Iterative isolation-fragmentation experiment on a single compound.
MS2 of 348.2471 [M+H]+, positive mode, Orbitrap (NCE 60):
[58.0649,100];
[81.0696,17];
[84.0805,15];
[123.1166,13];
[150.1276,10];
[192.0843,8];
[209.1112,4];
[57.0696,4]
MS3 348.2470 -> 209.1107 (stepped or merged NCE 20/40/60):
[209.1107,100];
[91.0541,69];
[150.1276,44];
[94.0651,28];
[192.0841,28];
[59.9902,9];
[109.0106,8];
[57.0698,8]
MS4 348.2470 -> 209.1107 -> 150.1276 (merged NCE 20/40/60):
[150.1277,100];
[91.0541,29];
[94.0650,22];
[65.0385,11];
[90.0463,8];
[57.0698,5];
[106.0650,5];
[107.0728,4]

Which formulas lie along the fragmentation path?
C20H34N3S+ -(C9H17N)-> C11H17N2S+ -(CHNS)-> C10H16N+
{"formula": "C20H33N3S", "smiles": "c1(CCCC)ccc(NC(=S)NC2CC(C)(C)NC(C)(C)C2)cc1"}
